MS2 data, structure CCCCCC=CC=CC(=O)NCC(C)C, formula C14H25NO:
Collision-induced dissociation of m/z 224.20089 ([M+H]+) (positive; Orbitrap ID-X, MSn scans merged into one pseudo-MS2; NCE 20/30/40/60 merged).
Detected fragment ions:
**+++, >30%** 224.20093
**++, 5-30%** 41.03842 53.03833 55.05392 57.06953 67.05396 69.06946 81.03314 81.06948 95.04888 151.11143 168.13816
**+, <5%** 83.08521 98.05961 109.10085
